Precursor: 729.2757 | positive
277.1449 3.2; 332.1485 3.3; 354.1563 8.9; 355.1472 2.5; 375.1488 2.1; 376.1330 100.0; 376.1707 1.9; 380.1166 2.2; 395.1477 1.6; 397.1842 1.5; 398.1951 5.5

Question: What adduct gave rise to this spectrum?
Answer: [2M+Na]+
Question: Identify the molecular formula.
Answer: C21H20FNO3
Question: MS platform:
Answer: Bruker timsTOF Pro 2
Question: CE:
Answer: 40 eV
Question: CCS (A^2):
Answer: 275.9
